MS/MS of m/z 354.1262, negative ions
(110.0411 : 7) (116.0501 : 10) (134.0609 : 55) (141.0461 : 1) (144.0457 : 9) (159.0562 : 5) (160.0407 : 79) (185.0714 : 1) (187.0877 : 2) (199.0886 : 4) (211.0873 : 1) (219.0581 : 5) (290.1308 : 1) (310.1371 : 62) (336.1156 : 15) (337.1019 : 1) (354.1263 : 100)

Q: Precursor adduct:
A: [M-H]-
Q: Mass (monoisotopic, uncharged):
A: 355.1332
Q: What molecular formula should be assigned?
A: C19H18FN3O3
Q: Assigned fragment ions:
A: 310.1371 C18H17FN3O-; 160.0407 C9H6NO2-; 134.0609 C8H8NO-
Q: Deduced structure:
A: c1cccc(N2CCC(NC(=O)Cc3ccccc3C(N)=O)C2=O)c1F
Q: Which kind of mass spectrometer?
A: Bruker timsTOF Pro 2
Q: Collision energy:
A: stepped 20/40/60 eV
Q: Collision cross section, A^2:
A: 184.7
